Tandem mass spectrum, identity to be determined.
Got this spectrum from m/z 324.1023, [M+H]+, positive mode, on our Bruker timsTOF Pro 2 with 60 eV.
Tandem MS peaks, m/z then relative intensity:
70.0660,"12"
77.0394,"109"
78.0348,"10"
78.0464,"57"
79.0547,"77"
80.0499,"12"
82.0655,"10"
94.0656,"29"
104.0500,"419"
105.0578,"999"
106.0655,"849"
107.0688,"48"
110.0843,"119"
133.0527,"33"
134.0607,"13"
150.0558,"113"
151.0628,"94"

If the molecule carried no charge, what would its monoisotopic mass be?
323.0940
Elemental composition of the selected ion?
C14H18N3O4S+
Which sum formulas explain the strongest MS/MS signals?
150.0558 C8H8NO2+, 110.0843 C6H10N2+, 106.0655 C7H8N+, 105.0578 C7H7N+, 104.0500 C7H6N+
Composition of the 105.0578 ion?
C7H7N+
Provide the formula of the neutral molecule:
C14H17N3O4S
Name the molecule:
2-methyl-5-[2-(propan-2-yl)-1H-imidazole-4-sulfonamido]benzoic acid
Q: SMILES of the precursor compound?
c1cc(C)c(C(=O)O)cc1NS(=O)(=O)c1c[nH]c(C(C)C)n1
